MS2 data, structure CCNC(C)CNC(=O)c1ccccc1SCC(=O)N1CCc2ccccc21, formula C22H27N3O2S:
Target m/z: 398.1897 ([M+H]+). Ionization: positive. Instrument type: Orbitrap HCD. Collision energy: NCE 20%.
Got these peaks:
strong, > 30 %: m/z 234.0586 [C12H12NO2S+]; 353.1318 [C20H21N2O2S+]; 398.1897 [C22H28N3O2S+]
medium, 5–30 %: m/z 146.0600 [C9H8NO+]; 190.0687 [C11H12NS+]; 192.0479 [C10H10NOS+]; 237.1059 [C12H17N2OS+]; 279.1166
